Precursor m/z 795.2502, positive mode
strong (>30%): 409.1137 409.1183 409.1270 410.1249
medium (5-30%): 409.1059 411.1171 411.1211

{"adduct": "[2M+Na]+", "neutral_mass": "386.1300", "formula": "C20H22N2O4S", "instrument": "Bruker timsTOF Pro 2", "collision_energy": "20 eV", "ccs": "270.2"}
